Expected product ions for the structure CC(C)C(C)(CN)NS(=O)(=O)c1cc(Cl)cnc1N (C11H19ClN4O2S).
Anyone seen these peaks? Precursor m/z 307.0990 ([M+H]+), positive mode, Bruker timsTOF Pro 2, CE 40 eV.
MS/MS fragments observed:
207.9953 15
190.9685 25 C5H4ClN2O2S+
143.0007 6
127.0062 100 C5H4ClN2+
100.1128 40 C6H14N+
99.9951 8
92.0376 4 C5H4N2+
83.0855 5 C6H11+
